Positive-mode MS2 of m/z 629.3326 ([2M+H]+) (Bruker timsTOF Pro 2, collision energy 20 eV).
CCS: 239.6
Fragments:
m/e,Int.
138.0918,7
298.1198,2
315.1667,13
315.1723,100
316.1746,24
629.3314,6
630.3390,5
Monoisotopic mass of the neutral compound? 314.1630
PRECURSOR_FORMULA: C36H45N4O6+
Assign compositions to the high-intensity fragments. 315.1723 C18H23N2O3+; 138.0918 C8H12NO+
What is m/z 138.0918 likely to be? C8H12NO+
Provide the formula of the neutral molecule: C18H22N2O3
Ring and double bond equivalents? 9
What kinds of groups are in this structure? amide, lactam, benzene ring
2D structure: O=C1CC2(NC(=O)Cc3ccc4c(c3)COC4)CCCCC2N1
